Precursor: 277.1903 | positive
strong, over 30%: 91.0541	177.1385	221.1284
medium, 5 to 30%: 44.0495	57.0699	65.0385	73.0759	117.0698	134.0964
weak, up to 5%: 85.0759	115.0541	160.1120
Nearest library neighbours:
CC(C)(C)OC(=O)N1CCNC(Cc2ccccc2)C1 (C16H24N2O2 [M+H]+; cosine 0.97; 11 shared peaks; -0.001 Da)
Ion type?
[M+H]+
Deduce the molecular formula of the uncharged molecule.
C16H24N2O2
Any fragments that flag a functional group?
91.0541 = benzyl/tropylium; 57.0699 = butyl cation
Degrees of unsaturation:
6
Q: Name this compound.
(S)-1-Boc-2-benzylpiperazine
Q: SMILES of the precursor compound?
C(C)(C)(C)OC(=O)N1CCNCC1Cc1ccccc1
Which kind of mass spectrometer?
Orbitrap ID-X, MSn scans merged into one pseudo-MS2
Which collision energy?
NCE 15/20/40/60 merged
